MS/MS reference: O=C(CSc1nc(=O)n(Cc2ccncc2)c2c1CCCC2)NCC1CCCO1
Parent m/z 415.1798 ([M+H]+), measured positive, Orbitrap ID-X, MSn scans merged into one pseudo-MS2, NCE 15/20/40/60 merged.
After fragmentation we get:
strong (>30%): 92.0494 314.0958
medium (5-30%): 65.0385 222.0459 286.1011
weak (<5%): 93.0572 226.1341 415.1802
